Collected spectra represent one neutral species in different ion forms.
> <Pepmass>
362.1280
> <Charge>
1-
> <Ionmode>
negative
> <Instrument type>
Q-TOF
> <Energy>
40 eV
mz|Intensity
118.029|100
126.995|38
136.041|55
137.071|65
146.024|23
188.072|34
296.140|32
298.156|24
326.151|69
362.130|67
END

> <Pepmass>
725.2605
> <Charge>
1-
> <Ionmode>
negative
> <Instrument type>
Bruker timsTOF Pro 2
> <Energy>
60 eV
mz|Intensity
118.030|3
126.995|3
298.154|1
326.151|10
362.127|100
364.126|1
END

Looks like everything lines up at 363.1353 from 362.1280 as [M-H]-; 363.1339 from 725.2605 as [2M-H]- neutral.
1. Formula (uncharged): C18H22ClN3O3
2. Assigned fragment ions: from the [2M-H]- precursor, 362.127 C18H21ClN3O3-; 326.151 C18H20N3O3-; 126.995 C6H4ClO-
3. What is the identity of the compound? rac-2-chloro-5-hydroxy-N-{[(2R,3S)-2-(1,3,5-trimethyl-1H-pyrazol-4-yl)oxolan-3-yl]methyl}benzamide
4. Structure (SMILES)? Cc1nn(C)c(C)c1C1OCCC1CNC(=O)c1cc(O)ccc1Cl
